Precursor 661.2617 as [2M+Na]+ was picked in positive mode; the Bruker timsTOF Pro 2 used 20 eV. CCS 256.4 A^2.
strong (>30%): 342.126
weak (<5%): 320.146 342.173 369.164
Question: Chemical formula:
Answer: C16H21N3O2S
